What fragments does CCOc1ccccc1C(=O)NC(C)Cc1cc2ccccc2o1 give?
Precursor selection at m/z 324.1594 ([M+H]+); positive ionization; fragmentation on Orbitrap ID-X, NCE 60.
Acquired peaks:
43.0176:2[C2H3O+] 55.0175:5[C3H3O+] 65.0383:2[C5H5+] 91.0539:29[C7H7+] 93.0695:14[C7H9+] 103.0539:8[C8H7+] 116.0618:3[C9H8+] 121.0281:54[C7H5O2+] 121.0645:100[C8H9O+] 129.0697:5[C10H9+] 131.0489:25[C9H7O+] 131.0853:70[C10H11+] 144.0568:3[C10H8O+] 149.0595:31[C9H9O2+] 159.0804:16[C11H11O+] 171.0442:3[C11H7O2+]
